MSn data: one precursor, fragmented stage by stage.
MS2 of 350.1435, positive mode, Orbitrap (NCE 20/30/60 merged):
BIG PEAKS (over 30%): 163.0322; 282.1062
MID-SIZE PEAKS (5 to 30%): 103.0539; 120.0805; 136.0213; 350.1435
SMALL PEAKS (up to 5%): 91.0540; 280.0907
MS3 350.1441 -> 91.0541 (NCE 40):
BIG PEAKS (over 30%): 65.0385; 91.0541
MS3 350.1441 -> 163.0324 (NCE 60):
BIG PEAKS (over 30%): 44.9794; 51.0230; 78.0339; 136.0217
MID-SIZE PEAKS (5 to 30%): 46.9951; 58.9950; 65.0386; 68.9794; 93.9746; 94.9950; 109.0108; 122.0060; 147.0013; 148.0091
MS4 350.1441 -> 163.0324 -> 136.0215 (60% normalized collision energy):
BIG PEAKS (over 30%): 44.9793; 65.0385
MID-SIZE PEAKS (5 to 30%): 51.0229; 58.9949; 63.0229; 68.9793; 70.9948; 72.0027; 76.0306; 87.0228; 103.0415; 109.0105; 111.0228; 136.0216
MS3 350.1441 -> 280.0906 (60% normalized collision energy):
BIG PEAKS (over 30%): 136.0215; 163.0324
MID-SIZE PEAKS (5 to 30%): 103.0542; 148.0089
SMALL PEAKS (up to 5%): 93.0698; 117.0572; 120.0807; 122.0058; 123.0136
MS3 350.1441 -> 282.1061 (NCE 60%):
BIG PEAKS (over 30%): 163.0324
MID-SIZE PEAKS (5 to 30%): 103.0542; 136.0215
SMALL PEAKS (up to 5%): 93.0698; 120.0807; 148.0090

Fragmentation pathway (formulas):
C19H20N5S+ -(C12H13N5S)-> C7H7+
C19H20N5S+ -(C11H13N3)-> C8H7N2S+ -(CHN)-> C7H6NS+
C19H20N5S+ -(C3H6N2)-> C16H14N3S+
C19H20N5S+ -(C3H4N2)-> C16H16N3S+
ADDUCT: [M+H]+
FORMULA: C19H19N5S
SMILES: Cc1nc(NCc2ccccc2Cn2ccnc2)c2c(C)csc2n1
